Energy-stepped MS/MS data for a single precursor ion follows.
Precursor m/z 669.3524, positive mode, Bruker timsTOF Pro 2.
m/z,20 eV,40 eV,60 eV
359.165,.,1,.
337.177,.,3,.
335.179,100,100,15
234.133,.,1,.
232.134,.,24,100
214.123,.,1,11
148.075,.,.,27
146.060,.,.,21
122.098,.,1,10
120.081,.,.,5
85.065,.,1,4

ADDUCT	[2M+H]+
FORMULA	C18H26N2O2S
SMILES	Cc1ccc(CN2CCSCC2)cc1NC(=O)CC1CCCO1
NAME	N-{2-methyl-5-[(thiomorpholin-4-yl)methyl]phenyl}-2-(oxolan-2-yl)acetamide
